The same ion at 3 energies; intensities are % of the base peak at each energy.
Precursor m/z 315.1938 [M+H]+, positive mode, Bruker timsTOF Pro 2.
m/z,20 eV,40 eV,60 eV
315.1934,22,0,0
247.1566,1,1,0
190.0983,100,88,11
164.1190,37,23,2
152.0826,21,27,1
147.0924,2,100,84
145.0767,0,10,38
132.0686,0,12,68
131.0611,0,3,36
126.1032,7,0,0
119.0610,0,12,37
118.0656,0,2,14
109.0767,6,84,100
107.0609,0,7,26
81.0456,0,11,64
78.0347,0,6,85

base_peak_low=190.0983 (C10H12N3O+); base_peak_high=109.0767 (C6H9N2+)
FORMULA	C16H22N6O
SMILES	O=C(NCCCn1cccn1)NC1CCN(c2ccccn2)C1
NAME	3-[3-(1H-pyrazol-1-yl)propyl]-1-[1-(pyridin-2-yl)pyrrolidin-3-yl]urea
